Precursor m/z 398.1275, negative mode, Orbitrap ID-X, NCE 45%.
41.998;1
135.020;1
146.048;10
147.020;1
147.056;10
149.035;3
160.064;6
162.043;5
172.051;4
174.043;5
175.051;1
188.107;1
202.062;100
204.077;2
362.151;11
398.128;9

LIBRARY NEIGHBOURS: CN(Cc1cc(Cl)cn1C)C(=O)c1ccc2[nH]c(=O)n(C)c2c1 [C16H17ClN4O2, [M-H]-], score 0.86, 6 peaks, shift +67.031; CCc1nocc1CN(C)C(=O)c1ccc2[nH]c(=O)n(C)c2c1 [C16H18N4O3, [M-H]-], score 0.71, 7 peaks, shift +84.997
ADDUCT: [M-H]-
FORMULA: C21H22ClN3O3
RDBE: 12
SMILES: Cn1c(=O)[nH]c2ccc(C(=O)NCC3(c4ccccc4Cl)CCOCC3)cc21
